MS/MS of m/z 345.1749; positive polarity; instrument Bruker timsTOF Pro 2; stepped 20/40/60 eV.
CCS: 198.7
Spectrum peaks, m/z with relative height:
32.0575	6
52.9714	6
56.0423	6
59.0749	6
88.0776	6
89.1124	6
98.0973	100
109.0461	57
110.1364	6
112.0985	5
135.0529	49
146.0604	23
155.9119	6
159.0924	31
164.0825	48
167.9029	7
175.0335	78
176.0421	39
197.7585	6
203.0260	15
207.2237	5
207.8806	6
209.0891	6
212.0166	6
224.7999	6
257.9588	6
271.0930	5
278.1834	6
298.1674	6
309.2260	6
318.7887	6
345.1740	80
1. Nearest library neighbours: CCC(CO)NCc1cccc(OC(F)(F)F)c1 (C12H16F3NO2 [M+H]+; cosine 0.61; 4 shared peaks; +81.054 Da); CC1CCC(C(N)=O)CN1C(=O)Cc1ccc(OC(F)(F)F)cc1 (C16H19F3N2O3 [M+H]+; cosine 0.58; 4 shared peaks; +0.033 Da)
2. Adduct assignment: [M+H]+
3. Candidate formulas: C18H24N4OS (+1.6 ppm), C15H25FN4O2S (-1.7 ppm), C13H24F4N4S (+5.4 ppm), C11H21FN10S (+6.1 ppm); 50 CHNOPSFCl formulas within 10 ppm
4. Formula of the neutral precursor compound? C18H24N4OS
5. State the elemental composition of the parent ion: C18H25N4OS+
6. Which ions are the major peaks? 203.0260 C10H7N2OS+, 175.0335 C9H7N2S+, 112.0985 C6H12N2+, 98.0973 C6H12N+
7. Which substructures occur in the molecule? amide; tertiary amine; pyridine; piperidine; thiazole
8. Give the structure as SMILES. CN(C)CC1CCN(C(=O)Cc2csc(-c3cccnc3)n2)CC1
